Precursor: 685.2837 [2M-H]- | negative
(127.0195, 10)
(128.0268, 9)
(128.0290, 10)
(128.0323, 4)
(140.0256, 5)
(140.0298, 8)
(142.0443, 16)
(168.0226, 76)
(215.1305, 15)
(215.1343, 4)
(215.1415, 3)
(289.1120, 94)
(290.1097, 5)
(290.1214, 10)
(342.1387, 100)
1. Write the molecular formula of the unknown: C17H21N5OS
2. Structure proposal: CCc1nnc(SCC(=O)N(CCC#N)c2ccc(C)c(C)c2)[nH]1
3. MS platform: Bruker timsTOF Pro 2
4. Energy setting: stepped 20/40/60 eV
5. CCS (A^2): 257.4
